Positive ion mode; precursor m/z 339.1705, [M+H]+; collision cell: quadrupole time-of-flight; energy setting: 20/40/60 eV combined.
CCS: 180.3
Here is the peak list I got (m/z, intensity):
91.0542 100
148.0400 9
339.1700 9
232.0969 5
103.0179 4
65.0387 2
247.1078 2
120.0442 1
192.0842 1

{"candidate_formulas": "C20H22N2O3 (+0.5 ppm), C15H25F3N2OS (-2.2 ppm), C20H25ClF2 (+5.7 ppm); 45 CHNOPSFCl formulas within 10 ppm", "formula": "C20H22N2O3", "fragments": "232.0969 C13H14NO3+, 148.0400 C8H6NO2+, 91.0542 C7H7+", "groups": "amide, benzene ring, pyrrolidine", "smiles": "NC(=O)c1ccc(C(=O)N2CCC(COCc3ccccc3)C2)cc1"}
